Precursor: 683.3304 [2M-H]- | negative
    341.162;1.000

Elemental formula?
C18H22N4O3
Instrument:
Bruker timsTOF Pro 2
CE:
20 eV
CCS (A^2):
256.1
